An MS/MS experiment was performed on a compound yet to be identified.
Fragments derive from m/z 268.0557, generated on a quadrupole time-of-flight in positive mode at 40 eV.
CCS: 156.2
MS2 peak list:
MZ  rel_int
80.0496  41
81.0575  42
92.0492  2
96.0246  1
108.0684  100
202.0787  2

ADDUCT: [M+H]+
FORMULA: C11H10FN3O2S
SMILES: Cc1ccnc(NS(=O)(=O)c2cncc(F)c2)c1
